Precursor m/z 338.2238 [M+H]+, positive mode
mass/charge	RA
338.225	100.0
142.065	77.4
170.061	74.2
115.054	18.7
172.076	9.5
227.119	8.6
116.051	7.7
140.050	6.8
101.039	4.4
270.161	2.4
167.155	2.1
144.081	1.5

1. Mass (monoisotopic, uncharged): 337.2154
2. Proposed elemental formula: C21H27N3O
3. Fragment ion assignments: 227.119 C14H15N2O+, 172.076 C11H10NO+, 170.061 C11H8NO+, 142.065 C10H8N+, 140.050 C10H6N+
4. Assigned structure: Cc1nc2ccccc2cc1C(=O)N1CCCN(C2CCCC2)CC1
5. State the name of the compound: 3-(4-cyclopentyl-1,4-diazepane-1-carbonyl)-2-methylquinoline
6. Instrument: Bruker timsTOF Pro 2
7. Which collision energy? stepped 20/40/60 eV
8. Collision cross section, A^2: 184.6
